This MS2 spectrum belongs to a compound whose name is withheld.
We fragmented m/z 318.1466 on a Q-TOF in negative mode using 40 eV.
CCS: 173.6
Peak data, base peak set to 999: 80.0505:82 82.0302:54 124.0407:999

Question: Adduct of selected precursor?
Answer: [M-H]-
Question: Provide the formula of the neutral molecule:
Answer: C16H21N3O4
Question: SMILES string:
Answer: Cc1cc(O)cc(=O)n1CCC(=O)N1CCCC2C(=O)NCC21
